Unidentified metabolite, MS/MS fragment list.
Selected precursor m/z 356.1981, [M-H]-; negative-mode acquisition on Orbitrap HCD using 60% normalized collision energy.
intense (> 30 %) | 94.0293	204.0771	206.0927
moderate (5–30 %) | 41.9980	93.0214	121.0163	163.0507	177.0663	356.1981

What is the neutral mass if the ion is [M-H]-? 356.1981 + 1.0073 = 357.2054 Da.
Considering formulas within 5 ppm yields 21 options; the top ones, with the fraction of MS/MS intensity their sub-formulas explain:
C20H27N3O3 +0.4 ppm, 100%
C15H28ClN7O +2.8 ppm, 43%
C17H28FN3O4 -2.8 ppm, 84%
C14H28N7O2P +3.3 ppm, 100%
C13H24FN9O2 +4.7 ppm, 100%
Equal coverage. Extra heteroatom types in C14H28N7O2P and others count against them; C20H27N3O3 stands (+0.4 ppm, RDBE 9).
What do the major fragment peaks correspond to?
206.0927 C10H12N3O2-, loss of C10H14O
204.0771 C10H10N3O2-, loss of C10H16O
177.0663 C9H9N2O2-, loss of C11H17NO
94.0293 C5H4NO-, loss of C15H22N2O2
93.0214 C5H3NO-, loss of C15H23N2O2
These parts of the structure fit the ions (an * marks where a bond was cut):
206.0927 *N1CCN(C(=O)c2ccc(=O)[nH]c2)CC1
204.0771 *N1CCN(C(=O)c2ccc(=O)[nH]c2)CC1
94.0293 *c1ccc(=O)[nH]c1
93.0214 *c1ccc(=O)[nH]c1
Solution: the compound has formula C20H27N3O3 and SMILES O=C(c1ccc(=O)[nH]c1)N1CCN(C(=O)C2CC2C2CCCCC2)CC1.
